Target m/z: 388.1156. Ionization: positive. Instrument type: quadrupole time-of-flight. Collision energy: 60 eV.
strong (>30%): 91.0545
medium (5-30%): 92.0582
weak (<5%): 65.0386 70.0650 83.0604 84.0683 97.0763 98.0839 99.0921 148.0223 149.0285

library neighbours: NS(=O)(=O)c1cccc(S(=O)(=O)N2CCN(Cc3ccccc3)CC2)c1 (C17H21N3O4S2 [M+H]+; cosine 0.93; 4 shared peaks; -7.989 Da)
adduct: [M+H]+
candidate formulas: C19H21N3O2S2 (+2.1 ppm), C15H22Cl2F3N3O (-2.3 ppm), C19H16ClF2N5 (+5.4 ppm); 138 CHNOPSFCl formulas within 10 ppm
formula: C19H21N3O2S2
groups: tertiary amine, sulfonamide, benzene ring, piperazine, thiazole
smiles: O=S(=O)(Cc1ccccc1)N1CCN(Cc2nc3ccccc3s2)CC1
